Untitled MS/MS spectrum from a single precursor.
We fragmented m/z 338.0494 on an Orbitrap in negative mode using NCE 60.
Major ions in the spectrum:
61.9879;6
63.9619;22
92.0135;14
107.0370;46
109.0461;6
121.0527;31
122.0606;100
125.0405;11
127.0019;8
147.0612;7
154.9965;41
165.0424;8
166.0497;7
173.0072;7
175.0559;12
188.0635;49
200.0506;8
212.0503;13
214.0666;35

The [M-H]- assignment implies a neutral mass of 338.0494 + 1.0073 = 339.0567 Da.
Accurate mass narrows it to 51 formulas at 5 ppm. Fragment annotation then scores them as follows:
C9H15FN5O4PS +0.1 ppm, 100%
C10H15ClFN5O3S -0.4 ppm, 99%
C15H14FNO5S -2.9 ppm, 99%
Fragment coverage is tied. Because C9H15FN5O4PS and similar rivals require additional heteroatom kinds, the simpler C15H14FNO5S is chosen (-2.9 ppm; RDBE 9).
What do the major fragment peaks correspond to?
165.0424 C8H7NO3-, loss of C7H6FO2S
122.0606 C7H8NO-, loss of C8H5FO4S
121.0527 C7H7NO-, loss of C8H6FO4S
107.0370 C6H5NO-, loss of C9H8FO4S
63.9619 O2S-, loss of C15H13FNO3
Fragment-to-structure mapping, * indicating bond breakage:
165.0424 *Nc1ccc(C(=O)O)c(OC)c1
122.0606 *Nc1ccc(*)c(OC)c1
121.0527 *Nc1ccc(*)c(OC)c1
Correct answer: COc1cc(NS(=O)(=O)c2cc(F)ccc2C)ccc1C(=O)O with formula C15H14FNO5S
